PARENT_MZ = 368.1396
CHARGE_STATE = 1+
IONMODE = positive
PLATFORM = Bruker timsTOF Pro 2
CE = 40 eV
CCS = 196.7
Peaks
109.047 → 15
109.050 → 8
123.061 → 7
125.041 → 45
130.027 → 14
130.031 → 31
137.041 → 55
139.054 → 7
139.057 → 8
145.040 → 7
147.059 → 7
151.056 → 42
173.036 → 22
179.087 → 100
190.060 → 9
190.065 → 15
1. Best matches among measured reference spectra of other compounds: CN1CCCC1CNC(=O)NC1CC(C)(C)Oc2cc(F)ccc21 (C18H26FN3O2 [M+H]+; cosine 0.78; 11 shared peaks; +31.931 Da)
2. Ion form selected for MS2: [M+H]+
3. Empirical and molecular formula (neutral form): C20H18FN3O3
4. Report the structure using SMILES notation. CC1(C)CC(NC(=O)c2n[nH]c(=O)c3ccccc23)c2cc(F)ccc2O1
5. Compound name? N-(6-fluoro-2,2-dimethyl-3,4-dihydro-2H-1-benzopyran-4-yl)-4-oxo-3,4-dihydrophthalazine-1-carboxamide
